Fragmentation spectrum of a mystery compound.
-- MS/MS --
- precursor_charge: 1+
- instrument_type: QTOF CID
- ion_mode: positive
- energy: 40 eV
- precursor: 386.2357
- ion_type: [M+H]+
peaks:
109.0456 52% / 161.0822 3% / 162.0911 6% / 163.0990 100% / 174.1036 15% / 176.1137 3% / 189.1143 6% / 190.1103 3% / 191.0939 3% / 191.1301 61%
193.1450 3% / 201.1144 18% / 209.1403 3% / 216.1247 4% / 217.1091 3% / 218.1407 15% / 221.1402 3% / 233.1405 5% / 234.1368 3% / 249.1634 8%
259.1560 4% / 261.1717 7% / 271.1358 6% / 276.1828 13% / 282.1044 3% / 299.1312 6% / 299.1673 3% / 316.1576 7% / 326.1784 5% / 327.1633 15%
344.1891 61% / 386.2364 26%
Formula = C21H28FN5O
Smiles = Cc1nc(C(=O)N(Cc2cccc(F)c2)C(C)C)nc(N2CCC(N)C2)c1C
